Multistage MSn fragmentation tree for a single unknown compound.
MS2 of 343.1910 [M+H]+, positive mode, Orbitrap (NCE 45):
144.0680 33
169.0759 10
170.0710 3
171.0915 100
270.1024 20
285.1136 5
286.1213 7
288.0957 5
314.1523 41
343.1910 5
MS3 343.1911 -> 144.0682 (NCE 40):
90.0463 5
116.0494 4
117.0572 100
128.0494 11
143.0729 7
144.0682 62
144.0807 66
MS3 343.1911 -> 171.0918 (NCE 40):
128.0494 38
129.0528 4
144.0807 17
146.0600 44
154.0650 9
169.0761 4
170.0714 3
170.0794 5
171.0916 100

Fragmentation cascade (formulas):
C22H23N4+ -(C13H15N2)-> C9H8N2+
C22H23N4+ -(C11H12N2)-> C11H11N2+
- Suggest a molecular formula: C22H22N4
- Translate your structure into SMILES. n1(CC)c(=NN=c2ccc3ccccc3n2CC)ccc2ccccc21
